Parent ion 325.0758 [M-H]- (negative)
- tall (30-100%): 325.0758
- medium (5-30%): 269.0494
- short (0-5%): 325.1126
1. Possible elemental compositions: C12H19FO7S (-1.5 ppm), C9H17F3O9 (+1.9 ppm), C16H14N4O2S (-2.1 ppm), C13H20F2O3S2 (+2.7 ppm); 39 CHNOPSFCl formulas within 5 ppm
2. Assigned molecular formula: C16H14N4O2S
3. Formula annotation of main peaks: 269.0494 C13H9N4OS-
4. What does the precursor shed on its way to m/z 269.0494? C3H4O
5. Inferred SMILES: c1(C(=O)Nc2ccc3nc(NC(=O)CC)sc3c2)cccnc1
6. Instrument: Orbitrap ID-X
7. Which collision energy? NCE 20
